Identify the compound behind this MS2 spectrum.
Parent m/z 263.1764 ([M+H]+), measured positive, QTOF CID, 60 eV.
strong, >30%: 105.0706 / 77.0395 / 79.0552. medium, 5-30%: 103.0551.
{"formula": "C15H22N2O2", "smiles": "NC(=O)C1(CNCc2ccccc2C)CCOCC1", "name": "4-({[(2-methylphenyl)methyl]amino}methyl)oxane-4-carboxamide"}
